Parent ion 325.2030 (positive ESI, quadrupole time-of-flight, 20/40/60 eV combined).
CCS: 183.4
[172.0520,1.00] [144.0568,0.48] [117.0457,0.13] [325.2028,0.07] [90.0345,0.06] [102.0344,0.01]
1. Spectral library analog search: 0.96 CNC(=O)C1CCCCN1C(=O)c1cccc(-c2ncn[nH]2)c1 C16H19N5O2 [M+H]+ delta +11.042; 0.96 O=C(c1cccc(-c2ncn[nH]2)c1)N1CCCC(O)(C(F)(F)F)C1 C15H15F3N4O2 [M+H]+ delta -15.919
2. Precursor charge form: [M+H]+
3. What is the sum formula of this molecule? C19H24N4O
4. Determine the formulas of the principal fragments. 172.0520 C9H6N3O+; 144.0568 C8H6N3+; 90.0345 C6H4N+
5. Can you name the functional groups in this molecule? amide, benzene ring
6. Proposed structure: O=C(c1cccc(-c2ncn[nH]2)c1)N(CC1CCCCC1)C1CC1
